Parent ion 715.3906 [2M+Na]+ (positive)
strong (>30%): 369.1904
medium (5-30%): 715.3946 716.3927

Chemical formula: C18H26N4O3. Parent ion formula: C36H52N8NaO6+. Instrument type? Bruker timsTOF Pro 2. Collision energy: 20 eV. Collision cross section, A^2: 266.0.
